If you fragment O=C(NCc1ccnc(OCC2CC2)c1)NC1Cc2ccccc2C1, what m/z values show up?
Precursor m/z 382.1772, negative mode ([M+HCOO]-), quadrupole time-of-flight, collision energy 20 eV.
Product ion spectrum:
strong (>30%): 336.172 [C20H22N3O2-] 220.109 [C11H14N3O2-]
medium (5-30%): 221.116
